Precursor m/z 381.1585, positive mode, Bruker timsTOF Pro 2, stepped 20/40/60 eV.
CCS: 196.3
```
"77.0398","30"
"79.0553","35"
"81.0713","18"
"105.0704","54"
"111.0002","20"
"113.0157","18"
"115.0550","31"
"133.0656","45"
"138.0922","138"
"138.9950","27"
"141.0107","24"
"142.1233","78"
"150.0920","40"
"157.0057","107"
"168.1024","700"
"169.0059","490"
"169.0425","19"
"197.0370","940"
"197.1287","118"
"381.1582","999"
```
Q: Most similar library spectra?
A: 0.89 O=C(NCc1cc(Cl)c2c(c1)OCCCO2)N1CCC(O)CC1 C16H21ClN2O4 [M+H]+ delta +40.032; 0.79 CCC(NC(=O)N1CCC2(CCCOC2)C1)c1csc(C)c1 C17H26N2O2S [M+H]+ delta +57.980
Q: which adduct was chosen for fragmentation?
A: [M+H]+
Q: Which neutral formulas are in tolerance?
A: C14H28ClF3N2O2S (0.0 ppm), C19H25ClN2O4 (+2.5 ppm), C20H20N4O4 (+7.3 ppm); 103 CHNOPSFCl formulas within 10 ppm
Q: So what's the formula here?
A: C19H25ClN2O4
Q: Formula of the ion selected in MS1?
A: C19H26ClN2O4+
Q: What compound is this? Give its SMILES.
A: O=C(NCc1cc(Cl)c2c(c1)OCCCO2)N1CCC2(CCOCC2)C1
